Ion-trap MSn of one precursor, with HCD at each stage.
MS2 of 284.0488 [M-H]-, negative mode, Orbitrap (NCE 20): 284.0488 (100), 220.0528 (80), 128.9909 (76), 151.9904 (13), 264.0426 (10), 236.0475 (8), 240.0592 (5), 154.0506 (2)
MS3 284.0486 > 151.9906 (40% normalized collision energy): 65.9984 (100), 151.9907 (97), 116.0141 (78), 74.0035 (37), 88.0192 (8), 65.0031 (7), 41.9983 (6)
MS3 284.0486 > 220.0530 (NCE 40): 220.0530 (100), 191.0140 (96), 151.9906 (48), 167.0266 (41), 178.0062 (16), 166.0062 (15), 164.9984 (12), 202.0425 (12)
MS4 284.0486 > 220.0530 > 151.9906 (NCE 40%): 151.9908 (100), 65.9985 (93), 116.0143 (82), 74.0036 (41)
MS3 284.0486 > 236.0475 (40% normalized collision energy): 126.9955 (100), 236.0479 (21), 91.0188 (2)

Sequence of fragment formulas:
C13H12ClFNO3- -(C6H9FO2)-> C7H3ClNO-
C13H12ClFNO3- -(CHFO2)-> C12H11ClNO- -(C5H8)-> C7H3ClNO-
C13H12ClFNO3- -(CHFO)-> C12H11ClNO2-
Q: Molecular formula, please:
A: C13H13ClFNO3
Q: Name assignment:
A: 1-(5-chloro-2-fluorobenzamido)cyclopentane-1-carboxylic acid
Q: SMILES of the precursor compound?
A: O=C(NC1(C(=O)O)CCCC1)c1cc(Cl)ccc1F
